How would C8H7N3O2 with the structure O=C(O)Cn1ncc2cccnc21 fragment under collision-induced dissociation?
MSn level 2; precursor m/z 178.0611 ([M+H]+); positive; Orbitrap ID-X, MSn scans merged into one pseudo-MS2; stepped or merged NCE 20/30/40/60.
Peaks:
[51.023,28]
[76.018,15]
[77.038,3]
[78.034,34]
[86.003,7]
[96.044,11]
[103.029,7]
[104.049,7]
[105.045,25]
[121.040,4]
[132.055,100]
[178.061,15]
